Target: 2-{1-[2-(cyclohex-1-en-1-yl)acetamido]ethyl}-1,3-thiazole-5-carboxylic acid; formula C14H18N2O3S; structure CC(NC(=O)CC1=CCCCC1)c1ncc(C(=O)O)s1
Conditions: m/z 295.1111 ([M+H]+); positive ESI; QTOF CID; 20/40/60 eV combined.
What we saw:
- DOMINANT (above 30% of base peak): 156.012 [C6H6NO2S+], 95.086 [C7H11+], 173.038 [C6H9N2O2S+]
- INTERMEDIATE (5-30%): 295.111 [C14H19N2O3S+], 129.996 [C4H4NO2S+], 112.022 [C5H6NS+], 67.054 [C5H7+], 123.081 [C8H11O+], 93.070 [C7H9+], 81.070 [C6H9+], 158.007
- MINOR (below 5%): 175.034 [C9H7N2S+], 79.054 [C6H7+], 86.006 [C3H4NS+], 77.039 [C6H5+], 155.027 [C6H7N2OS+]
Ion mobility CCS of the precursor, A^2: 169.9
